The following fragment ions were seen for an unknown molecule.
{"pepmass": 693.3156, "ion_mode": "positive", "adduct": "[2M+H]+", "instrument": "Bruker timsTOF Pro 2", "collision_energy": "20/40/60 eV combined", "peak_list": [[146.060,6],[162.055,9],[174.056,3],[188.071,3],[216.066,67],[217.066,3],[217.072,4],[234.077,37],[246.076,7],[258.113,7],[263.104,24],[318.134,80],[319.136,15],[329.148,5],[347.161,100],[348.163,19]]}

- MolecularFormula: C18H22N2O5
- Any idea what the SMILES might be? O=C(O)CCN(C(=O)C1CNC(=O)c2ccccc21)C1CCOCC1
